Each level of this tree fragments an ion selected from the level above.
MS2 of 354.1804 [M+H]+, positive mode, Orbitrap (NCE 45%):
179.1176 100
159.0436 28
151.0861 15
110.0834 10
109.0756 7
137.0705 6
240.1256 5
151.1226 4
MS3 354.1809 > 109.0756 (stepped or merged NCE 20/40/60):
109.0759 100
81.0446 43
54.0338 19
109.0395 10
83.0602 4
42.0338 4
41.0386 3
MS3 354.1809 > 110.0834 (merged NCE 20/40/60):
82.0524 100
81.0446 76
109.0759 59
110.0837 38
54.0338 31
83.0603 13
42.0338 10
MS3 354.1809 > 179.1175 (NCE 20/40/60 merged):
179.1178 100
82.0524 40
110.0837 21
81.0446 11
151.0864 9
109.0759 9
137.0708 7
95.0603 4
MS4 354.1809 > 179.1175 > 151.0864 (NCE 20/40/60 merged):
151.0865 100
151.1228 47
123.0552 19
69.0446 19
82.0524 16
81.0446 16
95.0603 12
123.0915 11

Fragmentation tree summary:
C20H24N3O3+ -(C14H15NO3)-> C6H9N2+
C20H24N3O3+ -(C14H14NO3)-> C6H10N2+
C20H24N3O3+ -(C10H9NO2)-> C10H15N2O+ -(C2H4)-> C8H11N2O+
formula	C20H23N3O3
smiles	CCn1ccnc1C1OCCCC1NC(=O)c1oc2ccccc2c1C
